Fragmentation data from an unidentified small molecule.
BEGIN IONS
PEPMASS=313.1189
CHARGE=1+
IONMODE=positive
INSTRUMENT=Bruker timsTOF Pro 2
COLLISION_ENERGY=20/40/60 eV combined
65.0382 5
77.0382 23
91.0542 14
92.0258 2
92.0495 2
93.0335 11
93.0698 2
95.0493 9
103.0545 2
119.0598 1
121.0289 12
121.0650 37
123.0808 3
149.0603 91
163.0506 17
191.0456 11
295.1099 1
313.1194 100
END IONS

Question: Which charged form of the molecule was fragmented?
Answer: [M+H]+
Question: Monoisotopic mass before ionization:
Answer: 312.1110
Question: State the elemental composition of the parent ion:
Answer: C17H17N2O4+
Question: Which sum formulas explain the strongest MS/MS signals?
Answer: 191.0456 C9H7N2O3+; 163.0506 C8H7N2O2+; 149.0603 C9H9O2+; 121.0650 C8H9O+; 121.0289 C7H5O2+; 93.0335 C6H5O+; 91.0542 C7H7+; 77.0382 C6H5+
Question: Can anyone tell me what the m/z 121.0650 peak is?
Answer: C8H9O+
Question: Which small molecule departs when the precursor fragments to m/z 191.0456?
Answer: C8H10O
Question: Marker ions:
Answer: 77.0382 = phenyl
Question: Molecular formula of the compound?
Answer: C17H16N2O4
Question: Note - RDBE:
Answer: 11
Question: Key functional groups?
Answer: amide, benzene ring
Question: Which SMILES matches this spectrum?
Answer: C(C)Oc1cccc(C(=O)Nc2ccc3c(c2)oc(=O)n3C)c1
